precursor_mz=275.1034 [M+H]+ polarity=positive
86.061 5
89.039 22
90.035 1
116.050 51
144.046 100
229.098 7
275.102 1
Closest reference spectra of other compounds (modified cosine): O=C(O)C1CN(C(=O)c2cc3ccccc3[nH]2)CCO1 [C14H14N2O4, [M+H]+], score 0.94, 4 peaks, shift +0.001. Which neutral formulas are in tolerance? C7H20ClN4O3P (-0.1 ppm), C9H17F3N2O2S (-0.6 ppm), C15H10N6 (-2.1 ppm), C10H21F2O2PS (-2.4 ppm), C14H14N2O4 (+2.8 ppm); 33 CHNOPSFCl formulas within 10 ppm. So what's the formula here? C14H14N2O4. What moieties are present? carboxylic acid; amide; nitrile; benzene ring; morpholine. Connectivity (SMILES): N#CCc1cccc(C(=O)N2CCOCC2C(=O)O)c1. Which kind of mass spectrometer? Bruker timsTOF Pro 2. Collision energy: stepped 20/40/60 eV. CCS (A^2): 161.3.
